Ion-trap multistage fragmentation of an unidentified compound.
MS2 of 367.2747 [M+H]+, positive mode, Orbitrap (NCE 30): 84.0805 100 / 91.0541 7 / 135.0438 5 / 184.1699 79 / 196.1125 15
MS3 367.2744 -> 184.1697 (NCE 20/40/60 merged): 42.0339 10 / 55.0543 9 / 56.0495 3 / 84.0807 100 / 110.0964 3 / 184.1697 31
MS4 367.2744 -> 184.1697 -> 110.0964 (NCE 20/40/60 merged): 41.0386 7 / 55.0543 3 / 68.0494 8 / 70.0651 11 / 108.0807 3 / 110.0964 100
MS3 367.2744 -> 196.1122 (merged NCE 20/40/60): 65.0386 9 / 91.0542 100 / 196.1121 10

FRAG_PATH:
C24H35N2O+ -(C13H13N)-> C11H22NO+ -(C4H10O)-> C7H12N+
C24H35N2O+ -(C10H21NO)-> C14H14N+
Q: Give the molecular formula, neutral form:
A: C24H34N2O
Q: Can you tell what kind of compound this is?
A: Benzene and substituted derivatives / Phenylmethylamines
Q: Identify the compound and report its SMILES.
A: c1cccc(N(Cc2ccccc2)CC(COCC(C)C)N2CCCC2)c1
Q: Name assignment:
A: bepridil
